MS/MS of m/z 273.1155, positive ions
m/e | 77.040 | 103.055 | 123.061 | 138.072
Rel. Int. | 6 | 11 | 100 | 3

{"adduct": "[M+H]+", "candidate_formulas": "C13H20O4S (0.0 ppm), C14H13FN4O (+3.2 ppm), C10H21FO5S (-4.2 ppm), C11H19F3O2S (+9.0 ppm), C11H23ClFO2P (-9.6 ppm); 29 CHNOPSFCl formulas within 10 ppm", "formula": "C14H13FN4O", "fragments": "123.061 C8H8F+", "name": "N-[(4-fluoro-3-methylphenyl)methyl]-3-methyl-[1,2]oxazolo[5,4-d]pyrimidin-4-amine", "smiles": "Cc1cc(CNc2ncnc3onc(C)c23)ccc1F", "instrument": "Bruker timsTOF Pro 2", "collision_energy": "40 eV", "ccs": "165.3"}
